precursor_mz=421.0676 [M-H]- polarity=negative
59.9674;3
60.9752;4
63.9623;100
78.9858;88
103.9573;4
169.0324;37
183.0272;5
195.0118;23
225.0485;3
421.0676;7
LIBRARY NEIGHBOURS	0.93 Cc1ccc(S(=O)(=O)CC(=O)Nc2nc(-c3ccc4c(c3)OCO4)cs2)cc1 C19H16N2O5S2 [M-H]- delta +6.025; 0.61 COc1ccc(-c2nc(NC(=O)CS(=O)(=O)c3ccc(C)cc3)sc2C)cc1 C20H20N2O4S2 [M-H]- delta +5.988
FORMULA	C22H18N2O3S2
GROUPS	amide; sulfone; benzene ring; thiazole
SMILES	Cc1ccc(S(=O)(=O)CC(=O)Nc2nc(-c3ccc4ccccc4c3)cs2)cc1
INSTRUMENT	Orbitrap ID-X, MSn scans merged into one pseudo-MS2
COLLISION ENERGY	merged NCE 20/30/40/60
